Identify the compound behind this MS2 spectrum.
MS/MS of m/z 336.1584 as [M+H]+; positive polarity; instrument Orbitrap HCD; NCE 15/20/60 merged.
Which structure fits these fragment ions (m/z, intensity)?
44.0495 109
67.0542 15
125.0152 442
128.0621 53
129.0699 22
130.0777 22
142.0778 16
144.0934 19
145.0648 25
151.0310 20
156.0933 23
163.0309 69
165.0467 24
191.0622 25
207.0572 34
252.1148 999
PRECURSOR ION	C16H23ClN5O+
DIAGNOSTIC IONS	125.0152 = chlorobenzyl
FORMULA	C16H22ClN5O
GROUPS	secondary amine, benzene ring, aryl chloride
SMILES	CC(NCC1(c2ccc(Cl)cc2)CCOCC1)c1nnnn1C
